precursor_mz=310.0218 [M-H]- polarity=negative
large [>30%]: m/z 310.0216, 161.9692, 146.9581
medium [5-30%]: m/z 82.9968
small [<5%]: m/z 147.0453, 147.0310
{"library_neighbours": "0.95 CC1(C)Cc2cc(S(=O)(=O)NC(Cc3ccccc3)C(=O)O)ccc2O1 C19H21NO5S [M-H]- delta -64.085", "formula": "C13H13NO4S2", "rdbe": "8", "smiles": "O=C(O)C(Cc1ccccc1)NS(=O)(=O)c1cccs1", "instrument": "Bruker timsTOF Pro 2", "collision_energy": "20 eV", "ccs": "166.3"}
